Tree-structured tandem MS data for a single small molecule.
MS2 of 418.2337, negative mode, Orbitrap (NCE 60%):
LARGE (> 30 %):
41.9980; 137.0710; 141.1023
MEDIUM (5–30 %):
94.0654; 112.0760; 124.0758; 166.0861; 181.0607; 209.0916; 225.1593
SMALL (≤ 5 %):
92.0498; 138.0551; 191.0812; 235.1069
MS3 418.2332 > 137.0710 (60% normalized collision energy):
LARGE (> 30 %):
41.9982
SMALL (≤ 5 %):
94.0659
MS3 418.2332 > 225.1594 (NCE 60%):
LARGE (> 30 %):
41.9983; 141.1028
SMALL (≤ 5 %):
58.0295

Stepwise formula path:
C22H32N3O5- -(C15H23NO4)-> C7H9N2O-
C22H32N3O5- -(C10H11NO3)-> C12H21N2O2-
adduct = [M-H]-
formula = C22H33N3O5
smiles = CCOC(=O)c1c(C)[nH]c(C(=O)N2CCC(CC(=O)NCC3CCCO3)CC2)c1C
